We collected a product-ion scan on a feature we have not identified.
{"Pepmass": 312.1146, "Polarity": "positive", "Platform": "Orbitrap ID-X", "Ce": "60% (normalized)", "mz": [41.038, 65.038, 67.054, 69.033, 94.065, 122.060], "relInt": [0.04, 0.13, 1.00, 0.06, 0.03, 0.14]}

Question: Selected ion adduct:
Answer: [M+H]+
Question: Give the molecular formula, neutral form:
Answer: C17H14FN3O2
Question: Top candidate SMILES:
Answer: O=c1ccc(-c2ccccc2F)nn1Cc1ncc(C2CC2)o1
